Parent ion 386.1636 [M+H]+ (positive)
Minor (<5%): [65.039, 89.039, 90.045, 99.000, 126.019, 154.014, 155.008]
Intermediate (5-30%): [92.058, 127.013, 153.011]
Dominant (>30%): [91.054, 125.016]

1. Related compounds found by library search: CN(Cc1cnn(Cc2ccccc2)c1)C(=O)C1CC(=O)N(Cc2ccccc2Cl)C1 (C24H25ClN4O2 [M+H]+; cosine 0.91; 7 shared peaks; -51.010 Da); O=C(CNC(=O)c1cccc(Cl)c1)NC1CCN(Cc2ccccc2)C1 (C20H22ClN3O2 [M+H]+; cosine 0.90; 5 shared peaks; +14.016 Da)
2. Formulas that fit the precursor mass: C16H27ClF3N3S (-0.8 ppm), C21H24ClN3O2 (+1.6 ppm), C11H25ClFN9OS (-3.1 ppm), C13H29Cl2N7S (-4.9 ppm), C14H29ClFN5S2 (+6.8 ppm); 83 CHNOPSFCl formulas within 10 ppm
3. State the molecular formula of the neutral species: C21H24ClN3O2
4. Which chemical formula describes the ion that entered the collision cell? C21H25ClN3O2+
5. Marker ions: 125.016 = chlorobenzyl, 91.054 = benzyl/tropylium
6. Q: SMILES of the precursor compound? C(=O)(c1cc(Cl)ccc1C)N1CCN(C(=O)N(C)Cc2ccccc2)CC1
7. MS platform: Bruker timsTOF Pro 2
8. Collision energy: 60 eV
9. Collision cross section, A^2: 186.9
